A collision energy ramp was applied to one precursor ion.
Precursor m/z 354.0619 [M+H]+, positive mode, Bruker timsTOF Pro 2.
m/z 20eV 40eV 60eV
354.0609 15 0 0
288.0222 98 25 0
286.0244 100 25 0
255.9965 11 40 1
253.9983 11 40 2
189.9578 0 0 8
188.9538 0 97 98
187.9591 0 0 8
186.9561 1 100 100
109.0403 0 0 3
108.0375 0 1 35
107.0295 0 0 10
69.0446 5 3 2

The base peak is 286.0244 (C12H14BrFNO+) when the collision energy is low and 186.9561 (C7H5BrF+) when it is high.
- Which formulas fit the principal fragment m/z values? 286.0244 C12H14BrFNO+; 253.9983 C11H10BrFN+; 186.9561 C7H5BrF+; 108.0375 C7H5F+; 107.0295 C7H4F+
- State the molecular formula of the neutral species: C15H17BrFN3O
- Tentative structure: COC1CC(c2ncc[nH]2)N(Cc2cccc(Br)c2F)C1
